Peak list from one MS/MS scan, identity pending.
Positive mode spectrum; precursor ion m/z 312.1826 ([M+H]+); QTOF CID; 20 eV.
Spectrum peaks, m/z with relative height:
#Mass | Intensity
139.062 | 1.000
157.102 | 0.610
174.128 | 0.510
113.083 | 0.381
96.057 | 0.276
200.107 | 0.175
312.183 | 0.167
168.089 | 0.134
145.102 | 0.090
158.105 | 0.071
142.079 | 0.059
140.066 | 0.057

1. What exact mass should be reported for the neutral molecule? 311.1746
2. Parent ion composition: C17H22N5O+
3. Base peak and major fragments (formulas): 200.107 C13H14NO+, 174.128 C12H16N+, 168.089 C6H10N5O+, 157.102 C12H13+, 145.102 C11H13+, 139.062 C5H7N4O+, 113.083 C4H9N4+, 96.057 C4H6N3+
4. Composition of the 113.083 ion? C4H9N4+
5. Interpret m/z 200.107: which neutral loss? C4H8N4
6. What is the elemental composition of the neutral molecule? C17H21N5O
7. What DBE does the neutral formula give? 10
8. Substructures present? urea; benzene ring
9. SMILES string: Cc1cccc(C2=CCN(C(=O)NCc3ncn(C)n3)CC2)c1
